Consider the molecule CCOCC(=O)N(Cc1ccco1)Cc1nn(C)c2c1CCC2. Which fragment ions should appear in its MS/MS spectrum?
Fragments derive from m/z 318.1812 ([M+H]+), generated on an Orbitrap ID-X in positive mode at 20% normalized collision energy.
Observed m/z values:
mz | I(rel) | Annotation
135.0917 | 1.00 | C8H11N2+
81.0334 | 0.79 | C5H5O+
215.1184 | 0.21 | C13H15N2O+
203.1182 | 0.15 | 
318.1820 | 0.15 | C17H24N3O3+
236.1399 | 0.07 | C12H18N3O2+
